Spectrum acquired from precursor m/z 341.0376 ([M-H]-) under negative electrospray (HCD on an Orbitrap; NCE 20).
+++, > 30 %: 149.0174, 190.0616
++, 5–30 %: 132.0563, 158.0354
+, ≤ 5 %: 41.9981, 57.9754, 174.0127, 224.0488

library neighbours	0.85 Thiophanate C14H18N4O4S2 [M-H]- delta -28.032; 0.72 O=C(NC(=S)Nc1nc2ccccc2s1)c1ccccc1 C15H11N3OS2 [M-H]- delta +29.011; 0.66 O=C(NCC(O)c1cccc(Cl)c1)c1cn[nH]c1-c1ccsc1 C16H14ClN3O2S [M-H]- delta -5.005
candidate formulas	C13H13ClFN4O2P (0.0 ppm), C17H8F2N2O4 (-1.0 ppm), C12H14N4O4S2 (-2.3 ppm), C17H12Cl2N4 (+2.8 ppm), C8H16F2O10S (+4.8 ppm); 69 CHNOPSFCl formulas within 5 ppm
formula	C12H14N4O4S2
class	Benzenoids > Benzene and substituted derivatives
smiles	COC(=O)N=C(S)Nc1ccccc1NC(S)=NC(=O)OC
name	dimethyl 4,4-o-phenylene-bis (3-thiophanate)
